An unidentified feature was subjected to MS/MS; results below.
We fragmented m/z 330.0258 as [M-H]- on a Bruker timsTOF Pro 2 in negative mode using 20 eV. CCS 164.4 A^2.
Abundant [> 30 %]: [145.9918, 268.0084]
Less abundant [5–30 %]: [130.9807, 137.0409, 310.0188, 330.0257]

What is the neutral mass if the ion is [M-H]-? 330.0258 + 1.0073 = 331.0331 Da.
88 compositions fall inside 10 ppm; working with C13H11F2NO5S (+1.4 ppm; RDBE 8).
Sub-formulas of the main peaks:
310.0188 C13H9FNO5S-, loss of hydrogen fluoride (FH)
145.9918 C4H4NO3S-, loss of C9H6F2O2
137.0409 C8H6FO-, loss of C5H4FNO4S
130.9807 C4H3O3S-, loss of C9H7F2NO2
Annotation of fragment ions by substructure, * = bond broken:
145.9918 *NS(=O)(=O)c1ccoc1
130.9807 *S(=O)(=O)c1ccoc1
The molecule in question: (3S)-3-(2,4-difluorophenyl)-3-(furan-3-sulfonamido)propanoic acid (C13H11F2NO5S), SMILES O=C(O)CC(NS(=O)(=O)c1ccoc1)c1ccc(F)cc1F.
